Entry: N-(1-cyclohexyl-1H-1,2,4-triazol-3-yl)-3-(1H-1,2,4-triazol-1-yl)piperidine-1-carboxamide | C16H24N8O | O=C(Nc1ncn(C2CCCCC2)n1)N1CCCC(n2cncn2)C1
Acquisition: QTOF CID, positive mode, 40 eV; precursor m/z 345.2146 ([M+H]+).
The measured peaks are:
+++ > 30 %: 111.0305 [C3H3N4O+]
++ 5–30 %: 84.0814 [C5H10N+] 153.1140 [C7H13N4+] 193.1086 [C9H13N4O+]
+ ≤ 5 %: 83.0857 [C6H11+] 158.0967 159.1013 179.0933 [C8H11N4O+] 220.1170
Collision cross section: 184.0
